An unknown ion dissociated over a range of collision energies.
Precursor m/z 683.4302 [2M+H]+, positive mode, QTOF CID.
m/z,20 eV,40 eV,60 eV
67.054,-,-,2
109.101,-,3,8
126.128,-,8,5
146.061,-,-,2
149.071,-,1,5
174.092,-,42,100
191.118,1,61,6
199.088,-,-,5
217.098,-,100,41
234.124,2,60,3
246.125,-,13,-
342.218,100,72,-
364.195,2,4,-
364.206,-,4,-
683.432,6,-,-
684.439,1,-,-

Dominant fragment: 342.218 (C20H28N3O2+) at low energy, 174.092 (C11H12NO+) at high energy.
FRAGMENTS	342.218 C20H28N3O2+; 246.125 C13H16N3O2+; 234.124 C12H16N3O2+; 217.098 C12H13N2O2+; 191.118 C11H15N2O+; 174.092 C11H12NO+
FORMULA	C20H27N3O2
SMILES	O=C(NCCC1=CCCCC1)NCc1cccc(NC(=O)C2CC2)c1
